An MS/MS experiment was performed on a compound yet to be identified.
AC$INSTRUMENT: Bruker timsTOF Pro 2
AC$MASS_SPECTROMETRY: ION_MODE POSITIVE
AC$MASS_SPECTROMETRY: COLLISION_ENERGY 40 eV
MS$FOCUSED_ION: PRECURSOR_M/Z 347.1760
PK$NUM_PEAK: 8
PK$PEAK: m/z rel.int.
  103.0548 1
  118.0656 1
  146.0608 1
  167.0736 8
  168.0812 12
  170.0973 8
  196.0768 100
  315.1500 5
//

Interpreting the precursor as [M+H]+ gives M = 347.1760 - 1.0073, i.e. 346.1687 Da.
Within 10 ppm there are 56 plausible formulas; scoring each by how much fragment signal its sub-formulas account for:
C19H23FN2O3 -1.6 ppm, 100%
C22H22N2O2 +1.7 ppm, 100%
C15H19FN8O +6.2 ppm, 100%
Tie-break: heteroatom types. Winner C22H22N2O2 (+1.7 ppm, RDBE 13); runner-up C19H23FN2O3 needs more element kinds.
Identify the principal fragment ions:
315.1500 C21H19N2O+, loss of methanol (CH4O)
196.0768 C13H10NO+, loss of C9H13NO
170.0973 C12H12N+, loss of C10H11NO2
168.0812 C12H10N+, loss of C10H13NO2
167.0736 C12H9N+, loss of C10H14NO2
Portions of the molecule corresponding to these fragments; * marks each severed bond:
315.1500 *C(C)c1cccc(NC(=O)c2cccc(-c3ccccn3)c2C)c1
196.0768 *C(=O)c1cccc(-c2ccccn2)c1C
170.0973 *c1cccc(-c2ccccn2)c1C
168.0812 *c1cccc(-c2ccccn2)c1C
Result: N-[3-(1-methoxyethyl)phenyl]-2-methyl-3-(pyridin-2-yl)benzamide | C22H22N2O2 | c1ccc(NC(=O)c2cccc(-c3ccccn3)c2C)cc1C(C)OC
